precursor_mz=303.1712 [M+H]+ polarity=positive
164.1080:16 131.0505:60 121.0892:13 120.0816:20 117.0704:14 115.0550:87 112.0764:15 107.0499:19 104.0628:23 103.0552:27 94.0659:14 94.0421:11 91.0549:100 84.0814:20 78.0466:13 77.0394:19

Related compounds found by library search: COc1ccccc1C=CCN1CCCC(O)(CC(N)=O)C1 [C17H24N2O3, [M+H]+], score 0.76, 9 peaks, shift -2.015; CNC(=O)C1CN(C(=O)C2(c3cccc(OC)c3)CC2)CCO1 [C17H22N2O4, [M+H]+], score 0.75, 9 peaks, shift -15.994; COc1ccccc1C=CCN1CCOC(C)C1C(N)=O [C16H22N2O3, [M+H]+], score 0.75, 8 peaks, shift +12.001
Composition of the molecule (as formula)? C17H22N2O3
2D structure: C1(=O)CC(C(=O)NC2(c3cccc(OC)c3)CC2)CCN1C
Instrument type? Bruker timsTOF Pro 2
CE: 60 eV
CCS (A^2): 169.9
